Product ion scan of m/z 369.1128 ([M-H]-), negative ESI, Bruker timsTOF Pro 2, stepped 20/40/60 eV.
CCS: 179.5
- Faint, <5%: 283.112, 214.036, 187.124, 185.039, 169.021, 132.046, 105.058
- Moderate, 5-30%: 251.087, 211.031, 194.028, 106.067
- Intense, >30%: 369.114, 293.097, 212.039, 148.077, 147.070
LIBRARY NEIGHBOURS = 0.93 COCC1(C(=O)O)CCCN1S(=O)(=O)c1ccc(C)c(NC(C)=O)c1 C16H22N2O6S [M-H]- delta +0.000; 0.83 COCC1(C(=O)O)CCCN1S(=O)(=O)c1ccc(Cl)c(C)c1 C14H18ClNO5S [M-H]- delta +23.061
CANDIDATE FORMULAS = C16H22N2O6S (+0.6 ppm), C14H22ClF3N4S (-1.4 ppm), C9H20ClFN10OS (-3.8 ppm); 122 CHNOPSFCl formulas within 10 ppm
FORMULA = C16H22N2O6S
SMILES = COCC1(C(=O)O)CCCN1S(=O)(=O)c1cc(NC(C)=O)ccc1C
